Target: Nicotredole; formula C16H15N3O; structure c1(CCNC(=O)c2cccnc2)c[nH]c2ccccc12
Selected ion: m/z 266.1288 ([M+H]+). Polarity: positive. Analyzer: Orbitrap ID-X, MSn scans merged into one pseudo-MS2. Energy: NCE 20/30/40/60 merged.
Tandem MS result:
strong (>30%): 144.081 [C10H10N+] 115.054 [C9H7+]
medium (5-30%): 145.065 143.073 [C10H9N+] 117.070 117.057 [C8H7N+] 91.054 89.039 65.039 63.023 [C5H3+]
weak (<5%): 266.129 [C16H16N3O+] 135.055 [C7H7N2O+] 126.046 [C10H6+] 123.055 [C6H7N2O+] 106.029 [C6H4NO+] 95.049 90.046 78.034 [C5H4N+] 77.039 [C6H5+] 51.023
